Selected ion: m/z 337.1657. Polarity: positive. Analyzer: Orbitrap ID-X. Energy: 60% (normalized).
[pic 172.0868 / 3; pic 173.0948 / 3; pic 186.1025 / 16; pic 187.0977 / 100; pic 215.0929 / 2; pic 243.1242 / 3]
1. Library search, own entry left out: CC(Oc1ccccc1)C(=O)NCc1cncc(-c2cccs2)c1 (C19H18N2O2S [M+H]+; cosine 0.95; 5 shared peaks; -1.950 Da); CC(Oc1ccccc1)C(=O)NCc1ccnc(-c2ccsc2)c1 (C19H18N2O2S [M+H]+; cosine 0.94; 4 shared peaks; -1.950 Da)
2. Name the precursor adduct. [M+H]+
3. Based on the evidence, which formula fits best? C19H20N4O2
4. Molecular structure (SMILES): c1cccc(OC(C)C(=O)NCc2cc(-c3ccncc3)nn2C)c1
